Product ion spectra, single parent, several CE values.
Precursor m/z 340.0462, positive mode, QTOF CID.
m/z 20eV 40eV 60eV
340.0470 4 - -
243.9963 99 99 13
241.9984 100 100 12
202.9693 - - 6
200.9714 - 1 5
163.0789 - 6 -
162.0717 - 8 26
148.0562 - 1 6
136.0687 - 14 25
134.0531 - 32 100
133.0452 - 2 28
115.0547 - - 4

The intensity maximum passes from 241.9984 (C10H10BrFN+) at low energy to 134.0531 (C9H7F+) at high energy.
adduct	[M+H]+
fragments	241.9984 C10H10BrFN+; 162.0717 C10H9FN+; 136.0687 C9H9F+; 134.0531 C9H7F+; 133.0452 C9H6F+
formula	C14H15BrFN3O
smiles	CCc1nnc(CN2CCc3c(Br)ccc(F)c3C2)o1
